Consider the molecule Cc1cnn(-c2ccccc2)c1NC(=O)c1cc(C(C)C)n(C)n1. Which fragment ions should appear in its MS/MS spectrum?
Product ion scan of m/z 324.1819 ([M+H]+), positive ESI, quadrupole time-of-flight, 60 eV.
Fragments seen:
strong (> 30 %): m/z 108.0684	136.0635	151.0870
medium (5–30 %): m/z 81.0449	107.0606
weak (≤ 5 %): m/z 82.0655	83.0605	93.0450
CCS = 182.6
